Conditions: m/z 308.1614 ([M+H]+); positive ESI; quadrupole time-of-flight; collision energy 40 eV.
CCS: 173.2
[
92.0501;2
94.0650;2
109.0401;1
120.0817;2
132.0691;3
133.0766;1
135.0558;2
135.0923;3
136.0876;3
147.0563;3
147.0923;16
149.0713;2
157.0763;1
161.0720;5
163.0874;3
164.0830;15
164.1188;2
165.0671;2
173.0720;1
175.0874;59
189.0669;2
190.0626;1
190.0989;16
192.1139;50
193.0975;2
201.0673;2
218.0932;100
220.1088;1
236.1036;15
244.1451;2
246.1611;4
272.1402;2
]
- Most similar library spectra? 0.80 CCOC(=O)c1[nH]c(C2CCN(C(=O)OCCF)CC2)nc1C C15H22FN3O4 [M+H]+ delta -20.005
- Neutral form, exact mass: 307.1532
- Formulas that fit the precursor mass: C16H17N7 (-1.4 ppm), C15H21N3O4 (+3.0 ppm), C13H23F2N3OS (+3.7 ppm), C10H19F2N7O2 (-8.8 ppm), C14H24F2NO2P (+9.3 ppm); 22 CHNOPSFCl formulas within 10 ppm
- MolecularFormula: C15H21N3O4
- Compound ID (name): 2-{1-[(cyclopropylmethoxy)carbonyl]piperidin-4-yl}-4-methyl-1H-imidazole-5-carboxylic acid
- Give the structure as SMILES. C1CC(c2nc(C)c(C(=O)O)[nH]2)CCN1C(=O)OCC1CC1
